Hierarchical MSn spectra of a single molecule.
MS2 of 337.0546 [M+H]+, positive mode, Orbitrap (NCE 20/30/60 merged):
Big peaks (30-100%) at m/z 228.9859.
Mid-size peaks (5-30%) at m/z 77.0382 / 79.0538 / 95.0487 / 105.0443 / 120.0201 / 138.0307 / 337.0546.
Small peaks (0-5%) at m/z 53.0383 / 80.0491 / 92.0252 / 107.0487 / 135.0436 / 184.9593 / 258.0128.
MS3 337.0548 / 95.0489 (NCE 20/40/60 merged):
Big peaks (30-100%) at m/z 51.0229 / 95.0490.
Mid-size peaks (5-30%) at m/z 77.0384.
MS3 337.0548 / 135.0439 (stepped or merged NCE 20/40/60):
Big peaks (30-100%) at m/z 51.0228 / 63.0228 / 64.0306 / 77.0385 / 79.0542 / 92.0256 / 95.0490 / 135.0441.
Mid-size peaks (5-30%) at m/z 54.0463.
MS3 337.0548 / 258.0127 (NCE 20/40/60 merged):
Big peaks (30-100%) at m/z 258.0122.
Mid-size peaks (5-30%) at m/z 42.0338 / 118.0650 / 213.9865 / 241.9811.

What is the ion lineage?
C15H18BrN2O2+, minus C7H11BrN2 gives C8H7O2+
C15H18BrN2O2+, minus C5H5N gives C10H13BrNO2+
1. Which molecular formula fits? C15H17BrN2O2
2. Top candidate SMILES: COc1cc(CNCc2ccncc2)cc(Br)c1OC
3. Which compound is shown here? N-(3-bromo-4,5-dimethoxybenzyl)-N-(4-pyridinylmethyl)amine
